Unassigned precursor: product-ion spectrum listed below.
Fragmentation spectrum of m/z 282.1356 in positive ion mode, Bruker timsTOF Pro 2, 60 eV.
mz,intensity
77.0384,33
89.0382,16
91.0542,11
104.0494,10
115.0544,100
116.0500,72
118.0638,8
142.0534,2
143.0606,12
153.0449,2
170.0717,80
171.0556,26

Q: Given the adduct [M+H]+, what is the neutral mass? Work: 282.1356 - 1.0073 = 281.1283 Da.
17 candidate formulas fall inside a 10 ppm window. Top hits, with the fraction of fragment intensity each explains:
C12H16FN5O2 -1.7 ppm, 69%
C15H15N5O +2.4 ppm, 98%
C13H20N3O2P -3.5 ppm, 69%
C14H19NO5 +7.1 ppm, 67%
C12H19N5OS -9.6 ppm, 69%
Best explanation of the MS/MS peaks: C15H15N5O (+2.4 ppm, RDBE 11).
Fragment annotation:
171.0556 C10H7N2O+, loss of C5H9N3
170.0717 C10H8N3+, loss of C5H8N2O
143.0606 C9H7N2+, loss of C6H9N3O
77.0384 C6H5+, loss of C9H11N5O; phenyl
Which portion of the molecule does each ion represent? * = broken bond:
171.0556 *C(=O)c1cc(-c2ccccc2)[nH]n1
143.0606 *c1cc(-c2ccccc2)[nH]n1
77.0384 *c1ccccc1
The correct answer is N-[2-(1H-imidazol-1-yl)ethyl]-5-phenyl-1H-pyrazole-3-carboxamide, C15H15N5O, SMILES O=C(NCCn1ccnc1)c1cc(-c2ccccc2)[nH]n1.
